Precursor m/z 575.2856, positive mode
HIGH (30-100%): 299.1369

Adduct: [2M+Na]+
Formula: C15H20N2O3
Precursor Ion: C30H40N4NaO6+
Fragments: 299.1369 C15H20N2NaO3+
Instrument: Bruker timsTOF Pro 2
Collision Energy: stepped 20/40/60 eV
Ccs: 233.4
